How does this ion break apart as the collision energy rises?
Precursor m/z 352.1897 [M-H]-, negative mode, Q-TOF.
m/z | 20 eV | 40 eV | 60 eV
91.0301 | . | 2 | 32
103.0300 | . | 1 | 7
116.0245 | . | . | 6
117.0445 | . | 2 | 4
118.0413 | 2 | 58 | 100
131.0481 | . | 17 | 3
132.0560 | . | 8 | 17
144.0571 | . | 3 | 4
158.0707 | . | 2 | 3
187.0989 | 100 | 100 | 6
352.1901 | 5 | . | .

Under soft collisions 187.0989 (C10H11N4-) leads; under hard collisions 118.0413 (C6H4N3-) leads.
1. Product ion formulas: 187.0989 C10H11N4-, 132.0560 C7H6N3-, 118.0413 C6H4N3-, 91.0301 C5H3N2-
2. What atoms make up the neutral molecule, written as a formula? C18H23N7O
3. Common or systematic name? 4-(5-cyanopyridin-2-yl)-N-[1-(2-methylpropyl)-1H-pyrazol-4-yl]piperazine-1-carboxamide
4. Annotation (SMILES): CC(C)Cn1cc(NC(=O)N2CCN(c3ccc(C#N)cn3)CC2)cn1
